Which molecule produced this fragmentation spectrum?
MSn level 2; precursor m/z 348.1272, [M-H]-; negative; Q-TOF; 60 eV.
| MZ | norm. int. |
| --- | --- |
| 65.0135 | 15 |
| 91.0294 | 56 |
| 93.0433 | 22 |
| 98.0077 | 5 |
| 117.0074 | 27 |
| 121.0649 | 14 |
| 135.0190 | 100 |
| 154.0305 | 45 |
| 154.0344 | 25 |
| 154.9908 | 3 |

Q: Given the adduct [M-H]-, what is the neutral mass? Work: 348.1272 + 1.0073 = 349.1345 Da.
Mass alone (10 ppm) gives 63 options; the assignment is C16H17F2N5O2, error -1.6 ppm, RDBE 10.
The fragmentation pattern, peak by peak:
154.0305 C7H5FNO2-, loss of C9H11FN4
135.0190 C6H3N2O2-, loss of C10H13F2N3
91.0294 C5H3N2-, loss of C11H13F2N3O2
65.0135 C3HN2-, loss of C13H15F2N3O2
In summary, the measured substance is O=C(Nc1ccc(OC(F)F)nc1)N1CCN(c2ccccn2)CC1, of composition C16H17F2N5O2.
